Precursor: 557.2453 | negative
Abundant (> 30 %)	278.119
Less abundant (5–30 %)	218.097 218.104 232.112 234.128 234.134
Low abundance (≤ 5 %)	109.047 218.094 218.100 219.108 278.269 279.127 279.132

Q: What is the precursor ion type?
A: [2M-H]-
Q: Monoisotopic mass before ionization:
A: 279.1271
Q: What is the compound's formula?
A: C15H18FNO3
Q: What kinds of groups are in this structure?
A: carboxylic acid, amide, benzene ring, piperidine, aryl fluoride
Q: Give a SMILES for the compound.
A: Cc1cc(F)ccc1C(=O)N1CCCC(C)C1C(=O)O
Q: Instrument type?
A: Bruker timsTOF Pro 2
Q: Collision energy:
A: stepped 20/40/60 eV
Q: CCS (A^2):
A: 224.9
